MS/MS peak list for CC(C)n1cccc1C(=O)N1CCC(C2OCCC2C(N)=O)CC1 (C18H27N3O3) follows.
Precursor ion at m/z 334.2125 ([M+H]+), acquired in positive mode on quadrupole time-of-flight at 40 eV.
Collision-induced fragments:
s above 30% of base peak | 94.029, 136.076
m 5-30% | 199.145
w below 5% | 182.118
